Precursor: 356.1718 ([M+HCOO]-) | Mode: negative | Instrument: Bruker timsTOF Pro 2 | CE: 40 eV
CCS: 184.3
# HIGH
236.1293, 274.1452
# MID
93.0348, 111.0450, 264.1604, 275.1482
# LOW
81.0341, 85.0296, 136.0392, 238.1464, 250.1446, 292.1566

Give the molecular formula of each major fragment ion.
274.1452 C16H20NO3-; 236.1293 C13H18NO3-; 111.0450 C6H7O2-
Product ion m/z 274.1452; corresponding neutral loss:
CH6O4
Formula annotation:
C16H25NO5
Functional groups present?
amide; alcohol
Compound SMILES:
CC1(CNC(=O)C2=CC(O)C(O)C(O)C2)CCOC1C1CC1
